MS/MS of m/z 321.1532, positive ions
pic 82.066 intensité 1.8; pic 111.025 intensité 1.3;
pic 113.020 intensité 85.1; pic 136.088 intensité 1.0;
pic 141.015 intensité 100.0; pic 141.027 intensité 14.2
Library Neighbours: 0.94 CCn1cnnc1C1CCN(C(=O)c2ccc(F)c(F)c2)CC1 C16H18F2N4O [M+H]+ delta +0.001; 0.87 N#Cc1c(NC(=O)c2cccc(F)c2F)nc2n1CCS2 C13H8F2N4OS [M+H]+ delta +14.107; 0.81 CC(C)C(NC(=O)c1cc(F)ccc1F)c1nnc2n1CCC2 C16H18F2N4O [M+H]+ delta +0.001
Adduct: [M+H]+
Neutral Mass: 320.1449
Candidate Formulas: C13H19F3N4O2 (-0.3 ppm), C11H24N6OS2 (+1.9 ppm), C15H23ClF2N2O (-2.4 ppm), C16H18F2N4O (+3.3 ppm), C12H25N4O2PS (+7.3 ppm); 34 CHNOPSFCl formulas within 10 ppm
Formula: C16H18F2N4O
Precursor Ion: C16H19F2N4O+
Fragments: 141.015 C7H3F2O+, 113.020 C6H3F2+
Smiles: C1CN(C(=O)c2cc(F)ccc2F)CCC1c1nncn1CC
Name: 1-(2,5-difluorobenzoyl)-4-(4-ethyl-4H-1,2,4-triazol-3-yl)piperidine
Instrument: Bruker timsTOF Pro 2
Collision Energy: 60 eV
Ccs: 169.9
